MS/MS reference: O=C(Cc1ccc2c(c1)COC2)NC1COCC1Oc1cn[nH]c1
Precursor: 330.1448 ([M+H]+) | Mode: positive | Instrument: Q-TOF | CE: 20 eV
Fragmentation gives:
strong (>30%): 170.093 [C7H12N3O2+] 330.145 [C17H20N3O4+]
medium (5-30%): 133.065 [C9H9O+] 135.056 [C7H7N2O+] 153.066 [C7H9N2O2+] 312.135 [C17H18N3O3+]
CCS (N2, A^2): 170.9
